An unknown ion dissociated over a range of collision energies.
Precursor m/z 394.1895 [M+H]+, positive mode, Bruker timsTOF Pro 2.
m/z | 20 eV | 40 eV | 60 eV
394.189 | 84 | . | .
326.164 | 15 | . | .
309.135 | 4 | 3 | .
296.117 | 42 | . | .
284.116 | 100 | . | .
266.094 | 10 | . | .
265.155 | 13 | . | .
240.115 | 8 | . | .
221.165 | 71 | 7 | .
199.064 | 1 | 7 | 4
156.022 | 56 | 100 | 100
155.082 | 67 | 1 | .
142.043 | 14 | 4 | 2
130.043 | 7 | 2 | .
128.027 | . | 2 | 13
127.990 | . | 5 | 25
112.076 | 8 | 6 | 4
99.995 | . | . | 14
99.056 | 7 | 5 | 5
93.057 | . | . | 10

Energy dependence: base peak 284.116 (C13H19ClN3O2+) at low CE -> 156.022 (C7H7ClNO+) at high CE.
What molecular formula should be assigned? C20H28ClN3O3
Identify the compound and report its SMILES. CCn1cc(Cl)cc1C(=O)N1CCN(C(=O)C2CC2)C2(CCOCC2)CC1
